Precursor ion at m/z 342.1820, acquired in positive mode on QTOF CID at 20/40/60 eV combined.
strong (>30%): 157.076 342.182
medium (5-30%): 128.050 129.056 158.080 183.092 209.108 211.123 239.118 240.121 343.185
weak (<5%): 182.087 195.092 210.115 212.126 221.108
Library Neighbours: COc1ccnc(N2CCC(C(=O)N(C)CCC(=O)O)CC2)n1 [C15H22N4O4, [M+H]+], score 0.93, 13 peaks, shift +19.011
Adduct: [M+H]+
Neutral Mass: 341.1739
Candidate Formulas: C13H29Cl2N5O (-0.6 ppm), C19H23N3O3 (+2.3 ppm), C14H32ClN3S2 (+6.2 ppm), C13H28ClN3O5 (+8.7 ppm); 41 CHNOPSFCl formulas within 10 ppm
Formula: C19H23N3O3
Smiles: C1CN(c2ccc3ccccc3n2)CCC1C(=O)NCC(=O)OCC
Name: ethyl 2-{[1-(quinolin-2-yl)piperidin-4-yl]formamido}acetate
